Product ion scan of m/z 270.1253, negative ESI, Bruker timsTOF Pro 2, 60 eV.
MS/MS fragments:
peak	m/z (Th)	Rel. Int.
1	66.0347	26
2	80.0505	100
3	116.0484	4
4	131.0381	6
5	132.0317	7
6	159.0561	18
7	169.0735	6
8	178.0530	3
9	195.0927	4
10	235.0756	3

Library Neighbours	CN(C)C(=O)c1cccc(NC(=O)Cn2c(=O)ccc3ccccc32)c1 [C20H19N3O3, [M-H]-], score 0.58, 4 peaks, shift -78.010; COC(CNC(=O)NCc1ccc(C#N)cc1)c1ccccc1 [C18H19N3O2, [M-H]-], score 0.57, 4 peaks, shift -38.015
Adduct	[M-H]-
Formula	C15H17N3O2
Smiles	O=C(NC)c1cc(C)ccc1NC(=O)c1cccn1C
